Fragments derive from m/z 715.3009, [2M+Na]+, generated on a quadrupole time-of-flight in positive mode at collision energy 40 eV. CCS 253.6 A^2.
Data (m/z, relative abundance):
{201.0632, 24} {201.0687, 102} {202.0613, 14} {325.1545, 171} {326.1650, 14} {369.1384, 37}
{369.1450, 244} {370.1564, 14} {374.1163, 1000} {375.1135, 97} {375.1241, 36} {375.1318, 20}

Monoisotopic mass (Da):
346.1562
Identify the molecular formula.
C15H26N2O5S
Any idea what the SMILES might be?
C1(NC(=O)C2(C(=O)O)CCCCCC2)CCN(S(C)(=O)=O)CC1
